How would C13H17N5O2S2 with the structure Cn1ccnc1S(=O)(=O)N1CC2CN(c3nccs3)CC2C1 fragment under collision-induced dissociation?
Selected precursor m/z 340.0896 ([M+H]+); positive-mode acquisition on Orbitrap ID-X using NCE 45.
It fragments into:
m/z (Th);norm. int. (%);Ion
44.049;61;C2H6N+
82.065;45;C5H8N+
83.060;41;C4H7N2+
94.065;39;C6H8N+
95.073;35;C6H9N+
115.032;59;C4H7N2S+
127.032;92;C5H7N2S+
140.040;33;C6H8N2S+
151.032;77;C7H7N2S+
152.040;41;C7H8N2S+
210.106;37;
340.089;100;C13H18N5O2S2+
